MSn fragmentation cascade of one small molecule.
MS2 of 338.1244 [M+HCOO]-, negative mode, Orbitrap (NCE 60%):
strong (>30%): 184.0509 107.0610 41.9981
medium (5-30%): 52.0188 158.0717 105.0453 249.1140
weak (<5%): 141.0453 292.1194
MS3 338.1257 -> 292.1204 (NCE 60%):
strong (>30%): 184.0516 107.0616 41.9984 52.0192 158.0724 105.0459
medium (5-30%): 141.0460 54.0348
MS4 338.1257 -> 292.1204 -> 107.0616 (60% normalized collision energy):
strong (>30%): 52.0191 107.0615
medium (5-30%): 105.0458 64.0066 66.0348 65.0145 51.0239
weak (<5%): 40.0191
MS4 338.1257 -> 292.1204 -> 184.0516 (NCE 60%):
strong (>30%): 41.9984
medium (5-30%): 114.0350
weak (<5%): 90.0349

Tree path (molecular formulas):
C17H16N5O3- -(CH2O2)-> C16H14N5O- -(C10H7N3O)-> C6H7N2-
C17H16N5O3- -(CH2O2)-> C16H14N5O- -(C6H8N2)-> C10H6N3O-
From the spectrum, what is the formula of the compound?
C16H15N5O
Propose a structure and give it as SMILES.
O=C(Nc1cccc(-c2ccn[nH]2)c1)c1n[nH]c2c1CCC2
